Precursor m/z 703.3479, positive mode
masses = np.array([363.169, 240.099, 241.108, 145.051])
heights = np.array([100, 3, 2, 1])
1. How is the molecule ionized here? [2M+Na]+
2. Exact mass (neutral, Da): 340.1787
3. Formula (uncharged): C20H24N2O3
4. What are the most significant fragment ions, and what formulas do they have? 363.169 C20H24N2NaO3+, 240.099 C13H15NNaO2+
5. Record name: 4-(oxan-4-yl)-N-[(4,5,6,7-tetrahydro-1,2-benzoxazol-3-yl)methyl]benzamide
6. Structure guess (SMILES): o1nc(CNC(=O)c2ccc(C3CCOCC3)cc2)c2c1CCCC2
7. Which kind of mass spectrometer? Bruker timsTOF Pro 2
8. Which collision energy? 60 eV
9. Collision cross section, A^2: 284.3
